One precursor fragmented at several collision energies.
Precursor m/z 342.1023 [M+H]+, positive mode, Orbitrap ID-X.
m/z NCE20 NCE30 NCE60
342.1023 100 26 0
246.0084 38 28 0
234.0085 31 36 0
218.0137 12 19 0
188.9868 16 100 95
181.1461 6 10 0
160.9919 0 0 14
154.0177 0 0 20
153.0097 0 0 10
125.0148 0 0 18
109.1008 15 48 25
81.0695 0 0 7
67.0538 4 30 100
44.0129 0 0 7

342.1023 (C17H22Cl2NO2+) is most intense at low collision energy but is overtaken by 67.0538 (C5H7+) at high collision energy.
FORMULA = C17H21Cl2NO2
NAME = N-(2-cyclohex-1-en-1-ylethyl)-2-(2,4-dichlorophenoxy)propanamide
SMILES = CC(Oc1ccc(Cl)cc1Cl)C(=O)NCCC1=CCCCC1
